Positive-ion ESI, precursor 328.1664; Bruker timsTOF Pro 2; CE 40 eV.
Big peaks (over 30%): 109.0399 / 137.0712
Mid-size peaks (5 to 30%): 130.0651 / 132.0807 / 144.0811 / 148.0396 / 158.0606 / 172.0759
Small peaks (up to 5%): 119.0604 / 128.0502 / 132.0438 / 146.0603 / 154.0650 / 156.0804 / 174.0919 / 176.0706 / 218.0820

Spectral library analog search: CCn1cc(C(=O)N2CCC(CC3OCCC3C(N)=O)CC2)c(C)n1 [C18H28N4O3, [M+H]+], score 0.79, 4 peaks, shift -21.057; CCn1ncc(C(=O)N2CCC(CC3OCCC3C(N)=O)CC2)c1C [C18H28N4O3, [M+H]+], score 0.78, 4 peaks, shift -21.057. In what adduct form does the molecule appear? [M+H]+. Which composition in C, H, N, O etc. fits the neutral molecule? C18H21N3O3. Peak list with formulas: 172.0759 C11H10NO+; 158.0606 C10H8NO+; 154.0650 C11H8N+; 144.0811 C10H10N+; 137.0712 C7H9N2O+; 132.0807 C9H10N+; 130.0651 C9H8N+; 109.0399 C5H5N2O+. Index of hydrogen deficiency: 10. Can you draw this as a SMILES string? CCn1ncc(C(=O)N2CCC(CC(=O)O)c3ccccc32)c1C.
